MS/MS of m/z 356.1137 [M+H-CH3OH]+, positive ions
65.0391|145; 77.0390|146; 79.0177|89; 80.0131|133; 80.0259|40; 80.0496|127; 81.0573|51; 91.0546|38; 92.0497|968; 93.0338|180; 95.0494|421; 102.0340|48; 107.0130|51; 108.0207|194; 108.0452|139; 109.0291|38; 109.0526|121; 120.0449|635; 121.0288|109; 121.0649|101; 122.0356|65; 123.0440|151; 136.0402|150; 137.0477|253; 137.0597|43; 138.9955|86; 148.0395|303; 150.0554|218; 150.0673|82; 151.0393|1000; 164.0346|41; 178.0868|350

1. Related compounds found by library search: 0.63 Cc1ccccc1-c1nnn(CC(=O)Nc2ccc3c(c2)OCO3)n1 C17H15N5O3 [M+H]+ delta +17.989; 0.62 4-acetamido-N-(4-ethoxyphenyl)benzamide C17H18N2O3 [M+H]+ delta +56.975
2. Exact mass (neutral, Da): 387.1318
3. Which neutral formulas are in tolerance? C13H19ClFN9O2 (-2.0 ppm), C20H21NO7 (+2.2 ppm), C18H26FNO3S2 (-3.0 ppm); 111 CHNOPSFCl formulas within 10 ppm
4. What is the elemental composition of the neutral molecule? C20H21NO7
5. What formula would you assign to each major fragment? 178.0868 C10H12NO2+, 151.0393 C8H7O3+, 120.0449 C7H6NO+, 95.0494 C6H7O+, 92.0497 C6H6N+
6. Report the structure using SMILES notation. COC(=O)c1ccc(OC)cc1OCC(=O)Nc1ccc2c(c1)OCCCO2
7. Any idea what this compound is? methyl 2-{[(3,4-dihydro-2H-1,5-benzodioxepin-7-yl)carbamoyl]methoxy}-4-methoxybenzoate
8. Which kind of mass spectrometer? Bruker timsTOF Pro 2
9. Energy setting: 60 eV
10. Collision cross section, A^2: 185.9
